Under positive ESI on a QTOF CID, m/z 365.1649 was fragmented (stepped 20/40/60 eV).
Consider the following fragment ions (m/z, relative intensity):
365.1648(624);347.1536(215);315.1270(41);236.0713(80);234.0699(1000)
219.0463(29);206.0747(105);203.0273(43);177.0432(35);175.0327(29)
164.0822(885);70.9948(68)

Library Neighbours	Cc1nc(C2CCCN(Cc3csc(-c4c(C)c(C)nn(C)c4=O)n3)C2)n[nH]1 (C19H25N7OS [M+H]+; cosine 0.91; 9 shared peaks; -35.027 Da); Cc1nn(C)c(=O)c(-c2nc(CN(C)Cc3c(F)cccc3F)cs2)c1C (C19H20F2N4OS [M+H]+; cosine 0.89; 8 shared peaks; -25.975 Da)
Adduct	[M+H]+
Candidate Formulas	C12H27F3N4OS2 (-0.6 ppm), C17H24N4O3S (+2.0 ppm), C14H20N8O4 (-8.6 ppm); 77 CHNOPSFCl formulas within 10 ppm
Formula	C17H24N4O3S
Fragments	347.1536 C17H23N4O2S+, 234.0699 C11H12N3OS+, 206.0747 C10H12N3S+
Smiles	N1(Cc2csc(-c3c(C)c(C)nn(C)c3=O)n2)CC(OC)CC1CO
